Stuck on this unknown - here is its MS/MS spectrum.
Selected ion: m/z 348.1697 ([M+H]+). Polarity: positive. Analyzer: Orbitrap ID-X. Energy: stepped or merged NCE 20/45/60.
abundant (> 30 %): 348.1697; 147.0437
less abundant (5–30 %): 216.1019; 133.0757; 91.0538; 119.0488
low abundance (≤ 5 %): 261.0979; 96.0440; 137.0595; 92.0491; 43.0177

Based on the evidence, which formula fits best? C21H21N3O2
Structure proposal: CC(=O)c1ccc(C(=O)N2CCC(n3c(C)nc4ccccc43)C2)cc1
